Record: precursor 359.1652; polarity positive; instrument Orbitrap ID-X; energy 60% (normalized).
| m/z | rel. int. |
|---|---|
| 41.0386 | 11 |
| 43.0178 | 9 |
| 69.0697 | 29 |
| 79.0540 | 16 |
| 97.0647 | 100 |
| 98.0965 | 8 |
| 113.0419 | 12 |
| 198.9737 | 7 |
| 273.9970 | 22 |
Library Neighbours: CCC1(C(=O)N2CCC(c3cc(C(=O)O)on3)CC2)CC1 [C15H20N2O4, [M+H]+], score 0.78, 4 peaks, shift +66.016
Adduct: [M+H]+
Candidate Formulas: C16H24ClFN4O2 (+2.1 ppm), C14H23FN6O2S (-2.2 ppm), C15H27N4O2PS (-3.7 ppm), C16H26N2O5S (+4.7 ppm); 36 CHNOPSFCl formulas within 5 ppm
Formula: C16H26N2O5S
Fragments: 97.0647 C6H9O+, 79.0540 C6H7+, 69.0697 C5H9+
Rdbe: 5
